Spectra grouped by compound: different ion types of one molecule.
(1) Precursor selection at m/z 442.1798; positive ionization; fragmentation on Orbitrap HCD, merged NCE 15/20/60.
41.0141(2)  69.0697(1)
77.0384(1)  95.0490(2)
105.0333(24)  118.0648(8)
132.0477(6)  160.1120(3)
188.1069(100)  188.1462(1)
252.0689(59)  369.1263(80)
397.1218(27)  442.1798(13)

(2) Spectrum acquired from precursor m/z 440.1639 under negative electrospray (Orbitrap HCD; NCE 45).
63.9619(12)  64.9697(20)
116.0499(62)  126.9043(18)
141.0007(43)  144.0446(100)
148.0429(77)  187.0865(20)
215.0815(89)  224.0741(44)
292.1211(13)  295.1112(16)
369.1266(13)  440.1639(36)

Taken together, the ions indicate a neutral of 441.1725 from 442.1798 as [M+H]+; 441.1712 from 440.1639 as [M-H]-.
Best-fit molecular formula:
C23H27N3O4S
Assign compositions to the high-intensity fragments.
from the [M+H]+ precursor, 397.1218 C21H21N2O4S+; 369.1263 C20H21N2O3S+; 252.0689 C12H14NO3S+; 118.0648 C8H8N+; 105.0333 C7H5O+
Connectivity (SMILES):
c1cc(S(=O)(=O)N2CCCCC2)ccc1C(=O)N1c2ccccc2CC1C(=O)NCC
